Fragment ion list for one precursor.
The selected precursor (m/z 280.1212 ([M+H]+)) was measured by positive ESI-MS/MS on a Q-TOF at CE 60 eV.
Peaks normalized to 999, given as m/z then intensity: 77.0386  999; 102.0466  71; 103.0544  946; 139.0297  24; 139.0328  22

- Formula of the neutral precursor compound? C14H18ClN3O
- Best-matching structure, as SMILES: CCCc1noc(CNC(C)c2ccccc2Cl)n1
